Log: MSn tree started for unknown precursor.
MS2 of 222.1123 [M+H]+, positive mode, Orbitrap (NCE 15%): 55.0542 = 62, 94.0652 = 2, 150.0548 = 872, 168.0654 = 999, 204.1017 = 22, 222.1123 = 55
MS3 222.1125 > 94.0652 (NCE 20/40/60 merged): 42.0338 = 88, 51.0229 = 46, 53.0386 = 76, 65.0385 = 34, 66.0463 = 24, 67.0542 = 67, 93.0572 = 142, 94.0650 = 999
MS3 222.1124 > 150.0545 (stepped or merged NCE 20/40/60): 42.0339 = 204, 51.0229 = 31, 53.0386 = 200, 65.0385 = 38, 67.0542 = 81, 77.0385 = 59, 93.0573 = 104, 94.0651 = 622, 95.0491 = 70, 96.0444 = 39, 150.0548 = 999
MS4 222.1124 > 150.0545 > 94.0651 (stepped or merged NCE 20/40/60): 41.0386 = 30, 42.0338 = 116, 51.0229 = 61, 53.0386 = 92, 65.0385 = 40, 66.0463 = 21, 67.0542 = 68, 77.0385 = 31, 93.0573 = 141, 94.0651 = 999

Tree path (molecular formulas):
C12H16NO3+ -(C6H8O3)-> C6H8N+
C12H16NO3+ -(C4H8O)-> C8H8NO2+ -(C2O2)-> C6H8N+
{"formula": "C12H15NO3", "smiles": "Cc1cc(C)c(C(=O)O)c(OC2CCC2)n1"}
